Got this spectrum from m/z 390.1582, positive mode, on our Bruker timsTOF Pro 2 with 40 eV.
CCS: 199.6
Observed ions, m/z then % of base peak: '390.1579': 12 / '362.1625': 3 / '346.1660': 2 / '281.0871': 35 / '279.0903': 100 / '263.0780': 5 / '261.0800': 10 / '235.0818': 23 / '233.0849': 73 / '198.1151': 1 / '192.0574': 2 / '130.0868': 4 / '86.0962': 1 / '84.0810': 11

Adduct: [M+H]+
Formula: C20H24ClN3O3
Rdbe: 10
Groups: carboxylic acid, amide, benzene ring, piperidine, pyrazole, aryl chloride
Smiles: Cc1ccc(-n2nc(C)c(CC(=O)N3CCCCC3C(=O)O)c2C)cc1Cl
